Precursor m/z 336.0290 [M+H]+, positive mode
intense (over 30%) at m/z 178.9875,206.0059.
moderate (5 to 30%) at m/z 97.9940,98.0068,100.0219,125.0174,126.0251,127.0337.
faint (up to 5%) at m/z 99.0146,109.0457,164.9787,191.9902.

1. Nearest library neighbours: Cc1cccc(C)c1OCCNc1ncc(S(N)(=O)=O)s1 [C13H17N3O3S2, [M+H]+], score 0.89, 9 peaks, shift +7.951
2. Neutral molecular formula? C11H11F2N3O3S2
3. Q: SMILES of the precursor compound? NS(=O)(=O)c1cnc(NCCOc2ccc(F)c(F)c2)s1
4. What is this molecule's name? 2-{[2-(3,4-difluorophenoxy)ethyl]amino}-1,3-thiazole-5-sulfonamide
5. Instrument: Bruker timsTOF Pro 2
6. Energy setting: 40 eV
7. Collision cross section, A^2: 176.8
